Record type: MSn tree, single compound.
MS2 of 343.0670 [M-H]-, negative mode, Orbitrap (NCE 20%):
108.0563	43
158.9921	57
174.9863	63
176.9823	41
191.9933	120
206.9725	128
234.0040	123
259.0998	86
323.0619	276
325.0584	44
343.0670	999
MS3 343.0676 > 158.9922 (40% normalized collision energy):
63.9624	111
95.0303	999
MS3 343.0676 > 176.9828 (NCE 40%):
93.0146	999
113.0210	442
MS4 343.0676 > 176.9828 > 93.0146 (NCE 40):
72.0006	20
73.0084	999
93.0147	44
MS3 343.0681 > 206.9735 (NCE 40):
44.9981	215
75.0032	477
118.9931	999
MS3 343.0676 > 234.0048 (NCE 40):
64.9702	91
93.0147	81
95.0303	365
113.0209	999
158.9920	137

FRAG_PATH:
C13H13F2N4O3S- -(C7H9FN4O)-> C6H4FO2S-
C13H13F2N4O3S- -(C7H10N4O)-> C6H3F2O2S- -(FHO2S)-> C6H2F-
C13H13F2N4O3S- -(C5H7N3)-> C8H6F2NO3S-
Proposed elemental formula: C13H14F2N4O3S
Compound: 2,4-difluoro-N-{[(2R,5S)-5-(1H-1,2,4-triazol-5-yl)oxolan-2-yl]methyl}benzene-1-sulfonamide
Deduced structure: Fc1ccc(S(=O)(=O)NCC2CCC(c3ncn[nH]3)O2)c(F)c1
